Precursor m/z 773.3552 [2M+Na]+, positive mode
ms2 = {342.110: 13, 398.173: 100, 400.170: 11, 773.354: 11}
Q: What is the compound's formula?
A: C19H26ClN5O
Q: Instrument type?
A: Bruker timsTOF Pro 2
Q: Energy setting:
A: stepped 20/40/60 eV
Q: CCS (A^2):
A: 283.6
